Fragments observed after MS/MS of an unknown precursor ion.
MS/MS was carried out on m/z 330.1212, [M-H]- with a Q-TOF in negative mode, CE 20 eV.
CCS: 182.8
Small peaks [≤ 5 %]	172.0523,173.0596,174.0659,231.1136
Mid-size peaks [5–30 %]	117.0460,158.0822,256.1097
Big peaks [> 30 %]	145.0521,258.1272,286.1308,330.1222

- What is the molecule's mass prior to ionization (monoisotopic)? 331.1281
- Precursor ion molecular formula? C15H16N5O4-
- Give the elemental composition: C15H17N5O4
- SMILES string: O=C(O)CN(C(=O)c1ccc(-n2cnnn2)cc1)C1CCOCC1
